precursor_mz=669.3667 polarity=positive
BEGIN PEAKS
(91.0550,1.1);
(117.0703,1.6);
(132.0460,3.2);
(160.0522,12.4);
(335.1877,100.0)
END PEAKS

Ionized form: [2M+H]+. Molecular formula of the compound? C20H22N4O. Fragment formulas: 335.1877 C20H23N4O+, 160.0522 C8H6N3O+. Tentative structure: Cn1nnc2ccc(C(=O)N3CCCC(Cc4ccccc4)C3)cc21. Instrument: Bruker timsTOF Pro 2. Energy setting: 60 eV. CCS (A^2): 252.5.
